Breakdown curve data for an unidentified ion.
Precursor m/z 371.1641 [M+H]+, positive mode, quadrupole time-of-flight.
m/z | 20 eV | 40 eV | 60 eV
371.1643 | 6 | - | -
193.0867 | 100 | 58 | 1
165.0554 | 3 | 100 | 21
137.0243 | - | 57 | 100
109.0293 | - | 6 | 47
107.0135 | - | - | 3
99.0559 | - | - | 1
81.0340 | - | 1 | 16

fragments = 193.0867 C11H13O3+, 165.0554 C9H9O3+, 81.0340 C5H5O+
formula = C17H26N2O5S
smiles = CCOc1ccc(OCC)c(C(=O)N2CCC(NS(C)(=O)=O)CC2)c1
name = N-[1-(2,5-diethoxybenzoyl)piperidin-4-yl]methanesulfonamide
